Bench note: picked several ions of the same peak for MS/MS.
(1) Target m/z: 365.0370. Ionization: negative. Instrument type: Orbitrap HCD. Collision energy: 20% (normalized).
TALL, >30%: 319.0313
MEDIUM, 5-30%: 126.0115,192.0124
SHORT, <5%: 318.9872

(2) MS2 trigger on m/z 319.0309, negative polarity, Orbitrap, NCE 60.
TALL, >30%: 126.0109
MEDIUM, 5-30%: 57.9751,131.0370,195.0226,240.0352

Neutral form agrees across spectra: 320.0388 from 365.0370 as [M+HCOO]-; 320.0382 from 319.0309 as [M-H]-.
formula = C15H13ClN2O2S
fragments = from the [M+HCOO]- precursor, 319.0313 C15H12ClN2O2S-, 192.0124 C9H6NO2S-, 126.0115 C6H5ClN-
smiles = S=C(NCc1ccc2c(c1)OCO2)Nc1ccc(Cl)cc1
